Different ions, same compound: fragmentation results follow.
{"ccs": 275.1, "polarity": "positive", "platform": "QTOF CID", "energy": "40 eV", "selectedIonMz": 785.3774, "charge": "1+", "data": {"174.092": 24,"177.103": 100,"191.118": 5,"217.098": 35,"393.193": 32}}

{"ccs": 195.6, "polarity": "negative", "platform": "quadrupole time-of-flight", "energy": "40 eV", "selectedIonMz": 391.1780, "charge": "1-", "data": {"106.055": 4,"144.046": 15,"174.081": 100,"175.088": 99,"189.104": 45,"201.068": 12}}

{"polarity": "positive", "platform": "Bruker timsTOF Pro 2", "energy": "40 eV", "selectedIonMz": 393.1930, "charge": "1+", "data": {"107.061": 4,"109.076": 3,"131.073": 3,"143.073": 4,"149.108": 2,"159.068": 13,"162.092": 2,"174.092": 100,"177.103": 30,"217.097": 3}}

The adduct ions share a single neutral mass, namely 392.1851 from 785.3774 as [2M+H]+; 392.1853 from 391.1780 as [M-H]-; 392.1857 from 393.1930 as [M+H]+.
1. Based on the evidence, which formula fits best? C22H24N4O3
2. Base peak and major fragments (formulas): from the [M+H]+ precursor, 217.097 C12H13N2O2+, 177.103 C10H13N2O+, 174.092 C11H12NO+, 143.073 C10H9N+, 107.061 C6H7N2+
3. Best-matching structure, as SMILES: c1cc(NC(=O)C2CC2)ccc1NC(=O)NCCc1c[nH]c2ccc(OC)cc12
